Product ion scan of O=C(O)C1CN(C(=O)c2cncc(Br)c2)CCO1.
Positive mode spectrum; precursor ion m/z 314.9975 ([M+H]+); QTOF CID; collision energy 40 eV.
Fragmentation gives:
> 30 %	155.945 [C5H3BrN+]	183.940 [C6H3BrNO+]	185.956 [C6H5BrNO+]
5–30 %	157.960 [C5H5BrN+]
≤ 5 %	86.061 [C4H8NO+]	130.949	182.954 [C6H4BrN2+]	215.965	268.993 [C10H10BrN2O2+]	287.003 [C10H12BrN2O3+]	314.998 [C11H12BrN2O4+]
